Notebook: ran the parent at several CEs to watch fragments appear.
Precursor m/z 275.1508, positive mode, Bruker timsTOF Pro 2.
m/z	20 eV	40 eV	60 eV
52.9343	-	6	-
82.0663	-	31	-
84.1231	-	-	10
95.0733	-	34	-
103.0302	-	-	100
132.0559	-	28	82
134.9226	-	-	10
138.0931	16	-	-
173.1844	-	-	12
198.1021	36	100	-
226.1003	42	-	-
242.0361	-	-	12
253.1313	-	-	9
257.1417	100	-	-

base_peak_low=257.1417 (C14H17N4O+); base_peak_high=103.0302 (C6H3N2+)
{"adduct": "[M+H]+", "formula": "C14H18N4O2", "smiles": "CNC(=O)CC1(O)CCCN(c2ncccc2C#N)C1"}
